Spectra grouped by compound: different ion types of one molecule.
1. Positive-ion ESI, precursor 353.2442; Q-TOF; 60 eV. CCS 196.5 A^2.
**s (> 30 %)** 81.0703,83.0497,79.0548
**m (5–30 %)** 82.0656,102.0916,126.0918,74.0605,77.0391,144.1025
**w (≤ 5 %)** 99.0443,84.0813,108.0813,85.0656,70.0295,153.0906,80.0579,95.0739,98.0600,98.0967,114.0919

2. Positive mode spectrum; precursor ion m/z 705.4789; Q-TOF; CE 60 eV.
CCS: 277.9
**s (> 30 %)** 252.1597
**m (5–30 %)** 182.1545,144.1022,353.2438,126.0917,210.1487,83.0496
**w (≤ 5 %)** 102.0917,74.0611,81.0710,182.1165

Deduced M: 352.2369 from 353.2442 as [M+H]+, 352.2358 from 705.4789 as [2M+H]+.
What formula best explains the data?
C19H32N2O4
Assign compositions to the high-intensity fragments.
from the [M+H]+ precursor, 102.0916 C5H12NO+; 83.0497 C5H7O+; 82.0656 C5H8N+; 81.0703 C6H9+; 79.0548 C6H7+
What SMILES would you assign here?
CC(C)(C)C(=O)NC1CCC(C(=O)N2CCOC3(CCOC3)C2)CC1
